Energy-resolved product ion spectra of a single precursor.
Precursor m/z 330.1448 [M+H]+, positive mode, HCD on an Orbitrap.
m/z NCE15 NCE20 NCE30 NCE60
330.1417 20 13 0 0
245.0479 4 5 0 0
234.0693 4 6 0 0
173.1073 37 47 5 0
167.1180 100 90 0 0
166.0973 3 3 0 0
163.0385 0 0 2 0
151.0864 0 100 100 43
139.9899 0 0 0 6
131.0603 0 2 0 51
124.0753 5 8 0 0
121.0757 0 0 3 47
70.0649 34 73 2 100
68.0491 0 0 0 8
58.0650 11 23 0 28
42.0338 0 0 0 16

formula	C17H19N3O4
smiles	COC(=O)c1ccc(C(=O)NCc2nn(C)c3c2COCC3)cc1
